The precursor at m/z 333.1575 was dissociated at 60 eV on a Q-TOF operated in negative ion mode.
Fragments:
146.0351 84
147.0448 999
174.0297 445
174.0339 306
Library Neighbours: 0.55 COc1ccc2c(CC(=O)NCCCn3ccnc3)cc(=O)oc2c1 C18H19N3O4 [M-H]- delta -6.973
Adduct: [M-H]-
Formula: C16H22N4O4
Fragments: 174.0297 C8H4N3O2-, 146.0351 C7H4N3O-
Groups: ester; amide; methoxy; tertiary amine; benzene ring; imidazole
Smiles: COC(=O)CN(CC(=O)Nc1ccc2[nH]c(=O)[nH]c2c1)C(C)(C)C
